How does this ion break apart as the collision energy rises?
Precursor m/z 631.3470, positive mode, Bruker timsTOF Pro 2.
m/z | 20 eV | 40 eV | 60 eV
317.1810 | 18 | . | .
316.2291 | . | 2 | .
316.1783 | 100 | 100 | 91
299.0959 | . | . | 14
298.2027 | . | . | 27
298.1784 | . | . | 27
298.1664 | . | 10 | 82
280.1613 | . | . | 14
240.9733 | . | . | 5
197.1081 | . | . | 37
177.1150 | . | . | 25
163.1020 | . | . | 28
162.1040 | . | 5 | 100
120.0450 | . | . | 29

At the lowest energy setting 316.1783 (C16H22N5O2+) is the base peak; at the highest, 162.1040 (C9H12N3+) is.
adduct	[2M+H]+
fragments	316.1783 C16H22N5O2+, 298.1664 C16H20N5O+, 197.1081 C13H13N2+, 177.1150 C9H13N4+, 162.1040 C9H12N3+, 120.0450 C7H6NO+
formula	C16H21N5O2
smiles	Cc1ccc(C(=O)NCC2CC(c3nncn3C)CC2O)cn1
